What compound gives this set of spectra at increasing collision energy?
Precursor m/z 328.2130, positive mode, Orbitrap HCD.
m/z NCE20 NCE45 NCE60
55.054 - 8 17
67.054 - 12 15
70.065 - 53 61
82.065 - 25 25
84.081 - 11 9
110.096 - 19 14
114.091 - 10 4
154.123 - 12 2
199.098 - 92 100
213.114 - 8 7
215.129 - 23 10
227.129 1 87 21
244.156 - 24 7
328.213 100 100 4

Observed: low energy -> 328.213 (C18H26N5O+) base peak; high energy -> 199.098 (C11H11N4+) base peak.
Adduct: [M+H]+
Formula: C18H25N5O
Smiles: c1cn2nc(C3CC3)cc2c(NC2CCN(C3CCOCC3)C2)n1
